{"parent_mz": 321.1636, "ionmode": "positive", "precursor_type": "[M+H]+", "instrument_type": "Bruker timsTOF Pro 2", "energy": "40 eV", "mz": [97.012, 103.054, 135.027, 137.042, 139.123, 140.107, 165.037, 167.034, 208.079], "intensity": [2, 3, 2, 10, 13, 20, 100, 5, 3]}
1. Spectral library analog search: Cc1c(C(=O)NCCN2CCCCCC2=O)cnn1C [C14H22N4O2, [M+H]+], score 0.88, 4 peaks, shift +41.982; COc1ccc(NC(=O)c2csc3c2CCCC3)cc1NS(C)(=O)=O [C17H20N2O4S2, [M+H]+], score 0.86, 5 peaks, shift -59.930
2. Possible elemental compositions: C17H24N2O2S (+1.5 ppm), C14H23ClF2N4 (-5.0 ppm), C9H23ClF2N6O2 (+7.5 ppm), C12H22F2N6S (-9.8 ppm); 35 CHNOPSFCl formulas within 10 ppm
3. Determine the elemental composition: C17H24N2O2S
4. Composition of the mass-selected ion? C17H25N2O2S+
5. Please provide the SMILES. O=C(NCCN1CCCCCC1=O)c1csc2c1CCCC2
